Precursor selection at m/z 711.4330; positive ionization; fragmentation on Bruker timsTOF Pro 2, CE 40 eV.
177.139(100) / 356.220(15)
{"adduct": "[2M+H]+", "formula": "C18H25N7O", "rdbe": "10", "smiles": "CC1(C)CN(C(=O)c2nc3n(n2)CCCN3)C1c1nccn1CC1CC1"}
